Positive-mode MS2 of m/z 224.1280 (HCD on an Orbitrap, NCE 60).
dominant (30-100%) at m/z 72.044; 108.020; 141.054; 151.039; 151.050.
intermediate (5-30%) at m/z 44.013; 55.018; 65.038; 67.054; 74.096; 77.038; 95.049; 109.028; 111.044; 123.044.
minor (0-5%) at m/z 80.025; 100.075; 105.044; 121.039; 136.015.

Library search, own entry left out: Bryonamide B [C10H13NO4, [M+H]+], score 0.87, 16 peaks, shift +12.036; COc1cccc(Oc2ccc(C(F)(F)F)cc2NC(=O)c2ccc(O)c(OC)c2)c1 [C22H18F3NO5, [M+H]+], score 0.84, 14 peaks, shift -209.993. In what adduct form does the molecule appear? [M+H]+. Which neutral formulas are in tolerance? C12H17NO3 (-0.5 ppm), C7H18ClN5O (+3.3 ppm), C6H18N5O2P (+4.1 ppm); 4 CHNOPSFCl formulas within 5 ppm. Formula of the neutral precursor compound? C12H17NO3. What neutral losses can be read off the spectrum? C4H11N (diethylamine) to 151.039. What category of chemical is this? Benzenoids > Phenols > Methoxyphenols. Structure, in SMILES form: CCN(CC)C(=O)c1ccc(O)c(OC)c1. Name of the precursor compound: Ethamivan.
